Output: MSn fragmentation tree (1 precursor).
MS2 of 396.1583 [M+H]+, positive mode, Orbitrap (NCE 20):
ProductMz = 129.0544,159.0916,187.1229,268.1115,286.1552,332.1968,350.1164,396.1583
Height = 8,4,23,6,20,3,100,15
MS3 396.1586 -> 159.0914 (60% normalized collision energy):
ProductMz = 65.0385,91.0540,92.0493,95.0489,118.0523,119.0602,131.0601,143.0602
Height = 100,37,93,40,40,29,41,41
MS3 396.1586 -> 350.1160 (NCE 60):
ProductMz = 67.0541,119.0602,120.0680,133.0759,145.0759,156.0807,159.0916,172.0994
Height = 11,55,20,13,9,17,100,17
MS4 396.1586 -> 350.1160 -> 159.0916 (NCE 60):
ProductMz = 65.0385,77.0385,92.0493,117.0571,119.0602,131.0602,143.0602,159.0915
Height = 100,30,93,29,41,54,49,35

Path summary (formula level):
C18H26N3O5S+ -(C8H15NO5S)-> C10H11N2+
C18H26N3O5S+ -(C2H6O)-> C16H20N3O4S+ -(C6H9NO4S)-> C10H11N2+
1. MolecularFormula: C18H25N3O5S
2. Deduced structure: CCOC(=O)CCC(=O)N1CCC(N2c3ccccc3N(C)S2(=O)=O)CC1
